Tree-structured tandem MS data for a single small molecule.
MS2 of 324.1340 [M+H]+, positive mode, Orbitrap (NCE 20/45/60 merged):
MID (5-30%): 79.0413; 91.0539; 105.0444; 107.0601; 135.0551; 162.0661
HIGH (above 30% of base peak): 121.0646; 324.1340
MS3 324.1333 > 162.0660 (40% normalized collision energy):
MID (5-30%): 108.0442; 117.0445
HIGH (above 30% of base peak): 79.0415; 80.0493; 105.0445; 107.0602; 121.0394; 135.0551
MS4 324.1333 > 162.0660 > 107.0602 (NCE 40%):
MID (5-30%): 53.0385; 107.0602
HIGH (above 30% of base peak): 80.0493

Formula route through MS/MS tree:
C18H18N3O3+ -(C10H10O2)-> C8H8N3O+ -(C2HNO)-> C6H7N2+
MolecularFormula: C18H17N3O3
Structure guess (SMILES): c1ccc(-c2cc(NC(=O)CCc3ccccc3OC)on2)cn1
Structure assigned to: 3-(2-METHOXYPHENYL)-N-[3-(PYRIDIN-3-YL)-1,2-OXAZOL-5-YL]PROPANAMIDE
